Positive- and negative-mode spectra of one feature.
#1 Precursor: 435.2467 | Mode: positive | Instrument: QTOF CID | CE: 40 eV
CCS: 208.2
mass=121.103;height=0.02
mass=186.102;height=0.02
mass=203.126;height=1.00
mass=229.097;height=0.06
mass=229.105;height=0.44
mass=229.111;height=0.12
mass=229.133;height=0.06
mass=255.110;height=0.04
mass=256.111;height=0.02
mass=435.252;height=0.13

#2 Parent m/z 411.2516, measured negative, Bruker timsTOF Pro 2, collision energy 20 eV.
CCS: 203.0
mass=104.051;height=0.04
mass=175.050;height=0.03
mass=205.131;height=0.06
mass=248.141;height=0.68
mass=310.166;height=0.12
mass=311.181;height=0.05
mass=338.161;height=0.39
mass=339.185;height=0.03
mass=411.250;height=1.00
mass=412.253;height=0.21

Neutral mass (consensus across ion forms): 412.2575 from 435.2467 as [M+Na]+, 412.2589 from 411.2516 as [M-H]-
1. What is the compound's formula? C22H32N6O2
2. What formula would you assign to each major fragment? from the [M+Na]+ precursor, 255.110 C13H16N2NaO2+; 229.105 C10H14N4NaO+; 229.097 C13H13N2O2+; 203.126 C9H16N4Na+
3. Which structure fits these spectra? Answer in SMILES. C1CCCCn2c1nnc2CCNC(=O)NC(C(=O)N(CC)CC)c1ccccc1
